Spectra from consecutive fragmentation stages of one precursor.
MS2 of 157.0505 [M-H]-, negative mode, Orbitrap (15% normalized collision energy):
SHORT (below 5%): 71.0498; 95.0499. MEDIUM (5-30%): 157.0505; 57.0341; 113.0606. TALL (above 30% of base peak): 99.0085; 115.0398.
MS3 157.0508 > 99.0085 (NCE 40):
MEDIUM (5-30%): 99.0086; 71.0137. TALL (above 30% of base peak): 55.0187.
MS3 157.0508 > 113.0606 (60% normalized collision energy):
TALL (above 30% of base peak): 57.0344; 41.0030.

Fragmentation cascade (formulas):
C7H9O4- -(C3H6O)-> C4H3O3-
C7H9O4- -(CO2)-> C6H9O2-
Formula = C7H10O4
Smiles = CC(=O)CC(=O)CCC(=O)O
Name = 4,6-DIOXOHEPTANOIC ACID
